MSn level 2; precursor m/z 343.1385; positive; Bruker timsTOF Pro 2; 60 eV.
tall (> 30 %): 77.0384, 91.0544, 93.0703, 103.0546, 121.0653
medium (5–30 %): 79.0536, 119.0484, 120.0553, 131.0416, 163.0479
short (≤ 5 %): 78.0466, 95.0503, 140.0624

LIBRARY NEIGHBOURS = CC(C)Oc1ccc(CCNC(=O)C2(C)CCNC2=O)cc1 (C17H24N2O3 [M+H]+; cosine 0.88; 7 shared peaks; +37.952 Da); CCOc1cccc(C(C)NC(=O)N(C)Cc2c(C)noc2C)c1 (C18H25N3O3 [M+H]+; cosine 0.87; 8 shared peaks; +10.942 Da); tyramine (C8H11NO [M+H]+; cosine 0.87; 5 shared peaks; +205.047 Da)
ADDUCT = [M+H]+
FORMULA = C15H17F3N4O2
FRAGMENTS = 121.0653 C8H9O+, 91.0544 C7H7+, 77.0384 C6H5+
SMILES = Cn1cc(CNC(=O)NC2CCCc3occc32)c(C(F)(F)F)n1
